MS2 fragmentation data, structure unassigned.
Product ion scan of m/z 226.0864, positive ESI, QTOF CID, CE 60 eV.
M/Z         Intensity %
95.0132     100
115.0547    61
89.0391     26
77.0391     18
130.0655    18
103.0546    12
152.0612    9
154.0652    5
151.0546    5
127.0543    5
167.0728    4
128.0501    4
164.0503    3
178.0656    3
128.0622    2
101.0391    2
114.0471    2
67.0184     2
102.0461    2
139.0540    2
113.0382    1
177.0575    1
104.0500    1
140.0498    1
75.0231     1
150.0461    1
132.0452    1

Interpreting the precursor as [M+H-NH3]+ gives M = 226.0864 + 16.0193, i.e. 242.1057 Da.
Considering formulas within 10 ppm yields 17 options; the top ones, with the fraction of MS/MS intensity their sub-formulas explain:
C14H14N2O2 +0.6 ppm, 97%
C11H15FN2O3 -4.1 ppm, 89%
C9H15ClN6 +4.1 ppm, 83%
The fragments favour C14H14N2O2 (+0.6 ppm; RDBE 9).
Taking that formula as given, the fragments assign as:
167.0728 C12H9N+, loss of C2H3O2
154.0652 C11H8N+, loss of C3H4O2
130.0655 C9H8N+, loss of C5H4O2
128.0501 C9H6N+, loss of C5H6O2
115.0547 C9H7+, loss of C5H5NO2
103.0546 C8H7+, loss of C6H5NO2
95.0132 C5H3O2+, loss of C9H9N
89.0391 C7H5+, loss of C7H7NO2
77.0391 C6H5+, loss of C8H7NO2; phenyl
Final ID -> NC1CCN(C(=O)c2ccco2)c2ccccc21 | C14H14N2O2
